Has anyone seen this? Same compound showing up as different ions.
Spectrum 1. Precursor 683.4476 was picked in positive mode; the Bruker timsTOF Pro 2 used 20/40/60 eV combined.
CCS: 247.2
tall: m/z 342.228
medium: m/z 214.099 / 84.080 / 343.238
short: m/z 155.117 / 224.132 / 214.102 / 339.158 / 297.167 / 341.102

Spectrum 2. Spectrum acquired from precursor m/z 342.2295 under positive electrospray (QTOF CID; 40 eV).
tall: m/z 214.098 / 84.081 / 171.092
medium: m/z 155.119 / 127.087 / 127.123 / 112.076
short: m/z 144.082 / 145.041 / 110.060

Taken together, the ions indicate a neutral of 341.2202 from 683.4476 as [2M+H]+; 341.2222 from 342.2295 as [M+H]+.
Elemental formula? C19H27N5O
Peak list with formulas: from the [2M+H]+ precursor, 342.228 C19H28N5O+, 214.099 C12H12N3O+, 155.117 C8H15N2O+, 84.080 C5H10N+
Structure, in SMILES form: CC(NC(=O)N1CCCC(N(C)C)C1)c1cccc(-n2ccnc2)c1
